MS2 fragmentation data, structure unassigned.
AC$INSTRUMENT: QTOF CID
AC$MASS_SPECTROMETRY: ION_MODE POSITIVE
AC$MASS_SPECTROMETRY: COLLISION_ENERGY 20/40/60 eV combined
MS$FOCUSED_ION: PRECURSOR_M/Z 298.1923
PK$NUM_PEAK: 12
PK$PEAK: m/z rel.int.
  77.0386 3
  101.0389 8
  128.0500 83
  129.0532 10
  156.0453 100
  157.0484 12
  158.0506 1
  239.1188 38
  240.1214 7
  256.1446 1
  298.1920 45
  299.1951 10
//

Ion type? [M+H]+. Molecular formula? C18H23N3O. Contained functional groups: amide, secondary amine, benzene ring, pyridine, piperidine. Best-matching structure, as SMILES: CC(C)NC1CCCN(C(=O)c2ccc3cccnc3c2)C1.
